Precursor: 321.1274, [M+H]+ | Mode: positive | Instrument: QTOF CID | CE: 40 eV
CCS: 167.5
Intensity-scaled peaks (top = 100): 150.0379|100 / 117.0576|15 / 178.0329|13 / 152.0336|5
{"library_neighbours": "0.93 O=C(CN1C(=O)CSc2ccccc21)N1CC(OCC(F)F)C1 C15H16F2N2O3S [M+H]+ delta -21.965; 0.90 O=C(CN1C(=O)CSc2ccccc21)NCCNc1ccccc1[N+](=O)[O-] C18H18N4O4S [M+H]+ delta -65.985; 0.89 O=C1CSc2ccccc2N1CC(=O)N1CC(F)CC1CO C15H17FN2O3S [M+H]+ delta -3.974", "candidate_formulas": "C16H20N2O3S (+2.1 ppm), C14H25O4PS (-3.1 ppm), C13H22Cl2N4O (+9.5 ppm); 55 CHNOPSFCl formulas within 10 ppm", "formula": "C16H20N2O3S", "fragments": "178.0329 C9H8NOS+, 152.0336 C7H6NO3+, 150.0379 C8H8NS+, 117.0576 C8H7N+", "groups": "amide; lactam; thioether; benzene ring", "smiles": "CC(NC(=O)CN1C(=O)CSc2ccccc21)C1CCCO1"}
